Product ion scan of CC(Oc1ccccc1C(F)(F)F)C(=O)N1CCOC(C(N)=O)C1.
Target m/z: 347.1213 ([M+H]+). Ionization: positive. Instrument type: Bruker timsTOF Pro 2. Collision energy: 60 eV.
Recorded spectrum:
86.060 , 100 C4H8NO+
143.031 , 79 C7H5F2O+
112.076 , 40 C6H10NO+
95.029 , 32
149.040 , 21
157.097 , 18 C7H13N2O2+
123.025 , 11 C7H4FO+
84.081 , 7 C5H10N+
